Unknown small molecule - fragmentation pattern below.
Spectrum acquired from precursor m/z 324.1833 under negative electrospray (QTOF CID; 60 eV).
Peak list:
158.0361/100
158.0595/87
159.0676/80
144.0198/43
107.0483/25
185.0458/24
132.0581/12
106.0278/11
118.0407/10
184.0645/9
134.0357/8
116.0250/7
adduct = [M-H]-
formula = C18H23N5O
groups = urea, pyridine, pyrazole
smiles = CC(C)C1N(C(=O)Nc2ccc(-n3cccn3)nc2)CC12CCC2
